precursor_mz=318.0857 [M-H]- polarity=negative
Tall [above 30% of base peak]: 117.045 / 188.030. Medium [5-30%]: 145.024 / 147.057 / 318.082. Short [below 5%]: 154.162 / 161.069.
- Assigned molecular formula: C16H12F3N3O
- Write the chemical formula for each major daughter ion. 117.045 C7H5N2-
- Calculate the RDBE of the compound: 11
- Suggested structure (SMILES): O=C(NCc1nc2ccccc2[nH]1)c1cccc(C(F)(F)F)c1
- MS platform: Bruker timsTOF Pro 2
- Which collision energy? 40 eV
- Collision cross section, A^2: 182.0
